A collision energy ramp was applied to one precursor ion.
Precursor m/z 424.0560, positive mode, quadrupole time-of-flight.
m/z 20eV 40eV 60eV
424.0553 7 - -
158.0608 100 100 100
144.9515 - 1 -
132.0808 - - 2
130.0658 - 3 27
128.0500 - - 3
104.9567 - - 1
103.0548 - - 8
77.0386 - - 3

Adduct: [M+H]+
Formula: C18H18ClN3O3S2
Smiles: c1cc(S(=O)(=O)N2CCN(C(=O)c3cn(C)c4ccccc34)CC2)sc1Cl
